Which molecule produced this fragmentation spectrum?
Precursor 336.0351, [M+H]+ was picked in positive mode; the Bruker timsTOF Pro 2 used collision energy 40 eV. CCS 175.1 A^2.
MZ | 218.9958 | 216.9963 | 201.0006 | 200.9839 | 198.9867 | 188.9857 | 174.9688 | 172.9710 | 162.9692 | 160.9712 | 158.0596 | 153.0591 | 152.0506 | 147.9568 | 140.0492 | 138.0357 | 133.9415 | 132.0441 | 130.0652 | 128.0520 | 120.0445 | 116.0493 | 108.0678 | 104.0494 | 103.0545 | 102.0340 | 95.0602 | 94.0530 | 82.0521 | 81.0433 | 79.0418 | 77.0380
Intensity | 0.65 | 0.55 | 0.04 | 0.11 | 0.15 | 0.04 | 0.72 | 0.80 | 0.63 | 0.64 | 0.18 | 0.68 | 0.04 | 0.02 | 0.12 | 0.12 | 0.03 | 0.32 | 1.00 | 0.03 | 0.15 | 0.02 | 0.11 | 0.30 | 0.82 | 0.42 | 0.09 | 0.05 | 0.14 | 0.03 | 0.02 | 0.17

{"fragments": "172.9710 C5H6BrN2+; 130.0652 C9H8N+; 103.0545 C8H7+", "formula": "C14H14BrN3O2", "smiles": "Cc1nn(CC(O)COc2ccc(C#N)cc2)cc1Br"}
